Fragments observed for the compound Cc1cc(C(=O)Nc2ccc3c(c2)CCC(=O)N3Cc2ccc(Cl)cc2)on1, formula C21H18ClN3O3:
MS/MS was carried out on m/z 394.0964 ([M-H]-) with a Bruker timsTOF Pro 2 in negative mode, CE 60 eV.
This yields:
Tall, over 30%: 155.061 [C10H7N2-] 156.069 [C10H8N2-] 184.065 187.052 [C10H7N2O2-]
Medium, 5 to 30%: 159.056 [C9H7N2O-] 160.065 169.041 [C10H5N2O-] 171.056 [C10H7N2O-] 183.057 [C11H7N2O-] 185.036 [C10H5N2O2-]
Short, up to 5%: 156.034 172.030
